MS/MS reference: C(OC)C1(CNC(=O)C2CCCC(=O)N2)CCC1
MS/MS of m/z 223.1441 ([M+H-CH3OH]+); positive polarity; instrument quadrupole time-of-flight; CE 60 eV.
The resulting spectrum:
77.040 | 100 (C6H5+)
81.068 | 48
91.055 | 66
Ion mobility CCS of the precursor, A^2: 152.8
